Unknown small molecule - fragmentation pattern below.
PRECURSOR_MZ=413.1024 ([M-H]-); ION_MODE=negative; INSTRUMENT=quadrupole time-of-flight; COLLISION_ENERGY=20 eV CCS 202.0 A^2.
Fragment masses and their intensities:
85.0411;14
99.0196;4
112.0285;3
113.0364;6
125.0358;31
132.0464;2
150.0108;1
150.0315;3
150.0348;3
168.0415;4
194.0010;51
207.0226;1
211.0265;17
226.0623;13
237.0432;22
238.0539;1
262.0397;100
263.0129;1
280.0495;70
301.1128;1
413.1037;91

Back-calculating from [M-H]-, 413.1024 + 1.0073 yields a neutral mass of 414.1097 Da.
Taking C20H19ClN4O4 from the 234 candidates at 10 ppm (+0.5 ppm error, RDBE 13).
Top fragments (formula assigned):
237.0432 C11H10ClN2O2-, loss of C9H8N2O2
226.0623 C12H8N3O2-, loss of C8H10ClNO2
194.0010 C9H5ClNO2-, loss of C11H13N3O2
125.0358 C5H5N2O2-, loss of C15H13ClN2O2
99.0196 C3H3N2O2-, loss of C17H15ClN2O2
85.0411 C3H5N2O-, loss of C17H13ClN2O3
In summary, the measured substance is COc1ccccc1-c1noc(C(C)NC(=O)CNC(=O)c2ccccc2Cl)n1, of composition C20H19ClN4O4.
